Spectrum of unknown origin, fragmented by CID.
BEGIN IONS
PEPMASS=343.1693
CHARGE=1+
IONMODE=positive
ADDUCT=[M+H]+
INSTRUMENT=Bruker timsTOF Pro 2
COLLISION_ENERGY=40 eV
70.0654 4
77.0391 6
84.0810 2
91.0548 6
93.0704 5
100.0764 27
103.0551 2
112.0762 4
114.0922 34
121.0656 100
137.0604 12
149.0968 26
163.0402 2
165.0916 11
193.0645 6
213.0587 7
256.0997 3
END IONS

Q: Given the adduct [M+H]+, what is the neutral mass? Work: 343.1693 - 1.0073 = 342.1620 Da.
Accurate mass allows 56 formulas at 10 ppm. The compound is C16H26N2O4S (+2.0 ppm, 5 rings plus double bonds).
So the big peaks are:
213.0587 C10H13O3S+, loss of C6H14N2O
149.0968 C10H13O+, loss of C6H14N2O3S
121.0656 C8H9O+, loss of C8H18N2O3S
114.0922 C6H12NO+, loss of C10H15NO3S
112.0762 C6H10NO+, loss of C10H17NO3S
100.0764 C5H10NO+, loss of C11H17NO3S; methylene-morpholinium
93.0704 C7H9+, loss of C9H18N2O4S
91.0548 C7H7+, loss of C9H20N2O4S
77.0391 C6H5+, loss of C10H22N2O4S; phenyl
Output: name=4-ethoxy-2,5-dimethyl-N-[2-(morpholin-4-yl)ethyl]benzene-1-sulfonamide; formula=C16H26N2O4S; smiles=CCOc1cc(C)c(S(=O)(=O)NCCN2CCOCC2)cc1C
